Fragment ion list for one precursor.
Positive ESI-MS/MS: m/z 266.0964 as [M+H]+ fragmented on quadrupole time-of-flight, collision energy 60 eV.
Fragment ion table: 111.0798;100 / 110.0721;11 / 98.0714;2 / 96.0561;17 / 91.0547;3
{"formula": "C12H15N3O2S", "smiles": "Cc1ccc(S(=O)(=O)Cc2nnc(C)n2C)cc1"}
